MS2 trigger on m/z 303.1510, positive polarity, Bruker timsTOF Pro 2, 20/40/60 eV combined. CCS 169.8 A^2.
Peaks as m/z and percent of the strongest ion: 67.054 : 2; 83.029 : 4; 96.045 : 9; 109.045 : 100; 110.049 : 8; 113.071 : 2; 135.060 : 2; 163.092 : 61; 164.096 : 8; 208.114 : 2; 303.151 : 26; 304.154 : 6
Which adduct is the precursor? [M+H]+. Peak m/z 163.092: C11H12F+. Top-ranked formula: C17H19FN2O2. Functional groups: amide; benzene ring; aryl fluoride. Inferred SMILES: Cc1cc(CNC(=O)C2(c3ccccc3F)CCCC2)on1. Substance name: 1-(2-fluorophenyl)-N-[(3-methyl-1,2-oxazol-5-yl)methyl]cyclopentane-1-carboxamide.
